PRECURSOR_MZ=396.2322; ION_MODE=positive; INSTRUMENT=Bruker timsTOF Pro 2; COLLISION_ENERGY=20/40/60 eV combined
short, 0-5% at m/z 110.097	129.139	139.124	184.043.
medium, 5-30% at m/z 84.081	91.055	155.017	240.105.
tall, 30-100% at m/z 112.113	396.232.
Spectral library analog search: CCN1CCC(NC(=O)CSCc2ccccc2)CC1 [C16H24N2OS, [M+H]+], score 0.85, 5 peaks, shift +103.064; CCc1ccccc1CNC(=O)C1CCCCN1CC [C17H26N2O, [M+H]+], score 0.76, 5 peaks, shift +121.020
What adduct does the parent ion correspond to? [M+H]+
Which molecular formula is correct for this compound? C20H33N3O3S
Which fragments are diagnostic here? 84.081 = tetrahydropyridinium (piperidine type)
Translate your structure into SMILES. CCN1CCC(NC(=O)C(CC(C)C)NS(=O)(=O)c2ccc(C)cc2)CC1
